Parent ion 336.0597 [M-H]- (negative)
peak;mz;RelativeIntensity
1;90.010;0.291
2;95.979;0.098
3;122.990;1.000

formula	C13H15N5O2S2
groups	nitrile, sulfonamide, imidazole, thiazole
smiles	CCc1nc(S(=O)(=O)Nc2ncc(C#N)s2)cn1CC1CC1
instrument	Bruker timsTOF Pro 2
collision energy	40 eV
ccs	249.6
